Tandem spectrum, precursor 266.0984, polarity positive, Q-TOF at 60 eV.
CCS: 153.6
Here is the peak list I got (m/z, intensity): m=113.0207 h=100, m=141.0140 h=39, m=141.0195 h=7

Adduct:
[M+H-NH3]+
Mass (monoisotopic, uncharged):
282.1180
Molecular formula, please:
C14H16F2N2O2
What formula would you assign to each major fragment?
113.0207 C6H3F2+
rdbe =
7
Structure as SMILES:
c1cc(F)cc(C(=O)NC2(C(N)=O)CCCCC2)c1F
Name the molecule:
N-(1-carbamoylcyclohexyl)-2,5-difluorobenzamide
